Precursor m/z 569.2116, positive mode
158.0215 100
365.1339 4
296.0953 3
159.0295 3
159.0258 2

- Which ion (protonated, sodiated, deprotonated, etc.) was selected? [2M+Na]+
- Determine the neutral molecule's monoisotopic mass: 273.1113
- Identify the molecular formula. C14H15N3O3
- Give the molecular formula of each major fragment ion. 158.0215 C7H5NNaO2+
- Tentative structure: c1cc(OC)c(NC(=O)c2ccc(C)[nH]c2=O)nc1C
- What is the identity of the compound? N-(3-methoxy-6-methylpyridin-2-yl)-6-methyl-2-oxo-1,2-dihydropyridine-3-carboxamide
- Instrument: Bruker timsTOF Pro 2
- Collision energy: 60 eV
- Collision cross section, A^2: 243.3
